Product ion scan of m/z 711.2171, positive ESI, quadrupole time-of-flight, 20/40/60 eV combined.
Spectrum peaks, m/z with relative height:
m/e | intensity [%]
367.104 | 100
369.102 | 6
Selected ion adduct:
[2M+Na]+
What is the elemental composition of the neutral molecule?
C15H21ClN2O5
